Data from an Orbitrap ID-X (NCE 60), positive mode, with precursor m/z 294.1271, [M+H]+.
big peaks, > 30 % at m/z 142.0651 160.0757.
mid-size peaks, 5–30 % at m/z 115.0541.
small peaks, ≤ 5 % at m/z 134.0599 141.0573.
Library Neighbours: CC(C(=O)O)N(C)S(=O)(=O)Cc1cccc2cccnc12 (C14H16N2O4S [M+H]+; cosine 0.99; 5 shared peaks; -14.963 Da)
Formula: C14H19N3O2S
Fragments: 142.0651 C10H8N+, 141.0573 C10H7N+
Groups: secondary amine, sulfonamide, benzene ring, pyridine
Smiles: CN(C)S(=O)(=O)CCNCc1cccc2cccnc12
